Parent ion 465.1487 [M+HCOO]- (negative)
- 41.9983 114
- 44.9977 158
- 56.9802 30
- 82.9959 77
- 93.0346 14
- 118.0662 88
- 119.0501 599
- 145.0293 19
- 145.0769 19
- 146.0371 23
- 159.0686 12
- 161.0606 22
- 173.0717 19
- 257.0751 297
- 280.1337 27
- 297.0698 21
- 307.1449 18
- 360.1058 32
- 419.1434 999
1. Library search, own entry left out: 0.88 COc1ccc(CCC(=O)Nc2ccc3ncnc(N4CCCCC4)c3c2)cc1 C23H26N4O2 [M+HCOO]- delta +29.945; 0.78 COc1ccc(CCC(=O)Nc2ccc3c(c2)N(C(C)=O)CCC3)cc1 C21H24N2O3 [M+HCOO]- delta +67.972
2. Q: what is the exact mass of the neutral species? 420.1508
3. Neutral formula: C24H24N2O3S
4. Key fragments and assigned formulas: 419.1434 C24H23N2O3S-, 257.0751 C14H13N2OS-, 119.0501 C8H7O-
5. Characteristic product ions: 41.9983 = cyanate
6. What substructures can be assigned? amide, methoxy, benzene ring, thiophene
7. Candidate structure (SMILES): c1ccsc1C(=O)N1CCc2ccc(NC(=O)CCc3ccc(OC)cc3)cc2C1
8. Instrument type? Orbitrap ID-X, MSn scans merged into one pseudo-MS2
9. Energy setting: NCE 15/20/40/60 merged
